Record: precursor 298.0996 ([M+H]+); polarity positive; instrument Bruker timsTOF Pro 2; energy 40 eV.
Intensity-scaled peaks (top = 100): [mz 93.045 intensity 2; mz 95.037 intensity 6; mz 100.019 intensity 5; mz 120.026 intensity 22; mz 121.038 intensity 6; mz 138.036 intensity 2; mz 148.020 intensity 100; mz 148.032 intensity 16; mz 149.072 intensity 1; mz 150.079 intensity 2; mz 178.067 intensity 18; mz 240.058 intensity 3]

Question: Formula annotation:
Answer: C16H12FN3O2
Question: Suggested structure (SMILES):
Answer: C(#N)c1c(F)cccc1C(=O)N1CC(C)Oc2ncccc21
Question: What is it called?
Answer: 2-fluoro-6-{3-methyl-1H,2H,3H-pyrido[2,3-b][1,4]oxazine-1-carbonyl}benzonitrile
